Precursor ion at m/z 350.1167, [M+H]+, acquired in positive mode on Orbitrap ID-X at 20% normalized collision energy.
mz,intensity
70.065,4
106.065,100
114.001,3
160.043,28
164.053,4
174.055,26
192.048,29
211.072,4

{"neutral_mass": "349.1096", "candidate_formulas": "C19H16ClN5 (0.0 ppm), C16H19N3O4S (-0.6 ppm), C12H26F2NO2PS2 (-4.7 ppm); 44 CHNOPSFCl formulas within 5 ppm", "formula": "C16H19N3O4S", "fragments": "192.048 C10H10NOS+; 174.055 C10H8NO2+; 160.043 C6H10NO2S+; 106.065 C7H8N+; 70.065 C4H8N+", "class": "Organoheterocyclic compounds > Lactams > Beta lactams", "np_class": "Amino acids and Peptides / β-lactams", "name": "Ampicillin", "smiles": "CC1(C)SC2C(NC(=O)C(N)c3ccccc3)C(=O)N2C1C(=O)O", "reported_from": "Streptomyces niveus, Streptomyces koyangensis, Streptomyces hygroscopicus and others"}
